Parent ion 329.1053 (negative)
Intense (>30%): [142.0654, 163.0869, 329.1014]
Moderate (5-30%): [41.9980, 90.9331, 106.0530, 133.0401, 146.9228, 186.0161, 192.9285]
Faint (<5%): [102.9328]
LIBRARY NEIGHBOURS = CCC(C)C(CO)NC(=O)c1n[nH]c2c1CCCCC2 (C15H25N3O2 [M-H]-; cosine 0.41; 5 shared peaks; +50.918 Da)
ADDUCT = [M-H]-
FORMULA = C18H19ClN2O2
PRECURSOR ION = C18H18ClN2O2-
FRAGMENTS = 163.0869 C9H11N2O-, 133.0401 C7H5N2O-, 106.0530 C6H6N2-
RDBE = 10
GROUPS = amide; benzene ring; aryl chloride
SMILES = c1cc(NC(=O)CCc2ccccc2Cl)ccc1NC(=O)CC
INSTRUMENT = Orbitrap ID-X
COLLISION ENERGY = NCE 20/45/60 merged
